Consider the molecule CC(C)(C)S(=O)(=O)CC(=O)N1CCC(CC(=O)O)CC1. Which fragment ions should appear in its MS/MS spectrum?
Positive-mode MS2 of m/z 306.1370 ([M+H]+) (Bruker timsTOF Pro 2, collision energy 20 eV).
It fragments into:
{126.092, 4}; {144.102, 3}; {168.102, 21}; {170.082, 2}; {185.105, 3}; {186.113, 100}; {232.064, 9}; {250.075, 22}; {306.139, 3}
